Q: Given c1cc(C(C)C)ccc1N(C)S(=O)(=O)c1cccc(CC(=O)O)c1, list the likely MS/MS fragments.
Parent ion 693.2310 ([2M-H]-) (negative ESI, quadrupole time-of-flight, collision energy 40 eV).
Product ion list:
strong (>30%): 154.009 [C7H6O2S-] 155.017 [C7H7O2S-] 302.122 [C17H20NO2S-]
Collision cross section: 249.1
